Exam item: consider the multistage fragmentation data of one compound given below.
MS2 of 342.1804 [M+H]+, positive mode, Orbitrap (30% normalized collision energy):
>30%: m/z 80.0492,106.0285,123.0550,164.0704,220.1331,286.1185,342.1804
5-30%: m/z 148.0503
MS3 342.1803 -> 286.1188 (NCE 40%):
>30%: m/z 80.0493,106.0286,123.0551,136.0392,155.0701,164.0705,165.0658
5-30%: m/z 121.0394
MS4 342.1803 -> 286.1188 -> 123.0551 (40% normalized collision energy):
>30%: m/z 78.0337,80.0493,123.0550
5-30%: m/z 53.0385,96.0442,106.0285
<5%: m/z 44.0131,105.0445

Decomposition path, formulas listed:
C19H24N3O3+ -(C4H8)-> C15H16N3O3+ -(C9H9NO2)-> C6H7N2O+
Formula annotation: C19H23N3O3
Top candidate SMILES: c1(C(=O)NN=Cc2ccc(OCCCC)c(OCC)c2)cccnc1
What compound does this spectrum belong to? N'-(4-butoxy-3-ethoxybenzylidene)nicotinohydrazide
